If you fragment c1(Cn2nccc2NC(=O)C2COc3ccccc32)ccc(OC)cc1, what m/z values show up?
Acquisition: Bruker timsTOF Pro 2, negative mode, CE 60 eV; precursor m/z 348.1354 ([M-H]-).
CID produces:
Major (> 30 %): 119.051 [C8H7O-], 133.030 [C8H5O2-]
Moderate (5–30 %): 77.040 [C6H5-], 81.033, 105.035 [C7H5O-], 117.035 [C8H5O-]
Minor (≤ 5 %): 93.035 [C6H5O-], 108.021 [C4H2N3O-], 118.030 [C7H4NO-], 186.067 [C10H8N3O-]
Collision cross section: 185.4
